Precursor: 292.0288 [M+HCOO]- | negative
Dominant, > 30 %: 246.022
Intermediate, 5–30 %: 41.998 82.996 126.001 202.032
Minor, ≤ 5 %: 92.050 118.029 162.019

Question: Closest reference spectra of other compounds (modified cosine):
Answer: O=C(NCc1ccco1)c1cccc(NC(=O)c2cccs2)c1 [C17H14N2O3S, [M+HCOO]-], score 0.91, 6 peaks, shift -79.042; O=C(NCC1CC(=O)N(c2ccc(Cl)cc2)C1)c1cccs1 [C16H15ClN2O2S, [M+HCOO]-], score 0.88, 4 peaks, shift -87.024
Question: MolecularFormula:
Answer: C12H9NO3S
Question: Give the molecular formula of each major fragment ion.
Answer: 246.022 C12H8NO3S-; 202.032 C11H8NOS-; 126.001 C5H4NOS-; 92.050 C6H6N-; 82.996 C4H3S-; 41.998 CNO-
Question: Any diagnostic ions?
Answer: 41.998 = cyanate
Question: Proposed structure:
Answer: O=C(O)c1cccc(NC(=O)c2cccs2)c1
Question: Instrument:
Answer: Orbitrap ID-X
Question: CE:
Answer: stepped or merged NCE 15/20/60
